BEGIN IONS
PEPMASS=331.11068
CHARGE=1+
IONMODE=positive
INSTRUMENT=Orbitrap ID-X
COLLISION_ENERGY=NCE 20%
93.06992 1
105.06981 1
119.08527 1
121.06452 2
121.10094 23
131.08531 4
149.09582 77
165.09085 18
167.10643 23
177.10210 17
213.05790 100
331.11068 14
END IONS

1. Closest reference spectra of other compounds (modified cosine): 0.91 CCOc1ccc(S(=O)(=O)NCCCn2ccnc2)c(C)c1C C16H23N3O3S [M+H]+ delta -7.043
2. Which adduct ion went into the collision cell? [M+H]+
3. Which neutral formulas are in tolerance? C17H18N2O3S (-1.2 ppm), C18H11FN6 (+1.5 ppm), C25H14O (-3.2 ppm), C10H24ClN4O2PS (-3.7 ppm), C9H17ClF2N6O3 (+4.6 ppm); 37 CHNOPSFCl formulas within 5 ppm
4. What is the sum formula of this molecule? C17H18N2O3S
5. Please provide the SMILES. c1(S(=O)(=O)n2cnc3ccccc32)cc(C)c(OC)c(C)c1C
